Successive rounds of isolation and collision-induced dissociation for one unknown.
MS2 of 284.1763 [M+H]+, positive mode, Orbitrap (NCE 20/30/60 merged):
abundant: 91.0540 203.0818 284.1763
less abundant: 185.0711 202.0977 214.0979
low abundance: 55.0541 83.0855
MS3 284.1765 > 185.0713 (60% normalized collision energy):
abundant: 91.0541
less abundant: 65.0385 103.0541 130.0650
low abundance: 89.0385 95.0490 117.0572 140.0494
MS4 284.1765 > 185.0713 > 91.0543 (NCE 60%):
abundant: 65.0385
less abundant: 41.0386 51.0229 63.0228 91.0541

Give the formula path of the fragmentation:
C17H22N3O+ -(C6H13N)-> C11H9N2O+ -(C4H2N2O)-> C7H7+
Write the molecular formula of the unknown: C17H21N3O. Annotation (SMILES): CC1(C)CCCN1C(=O)c1ccn(Cc2ccccc2)n1.
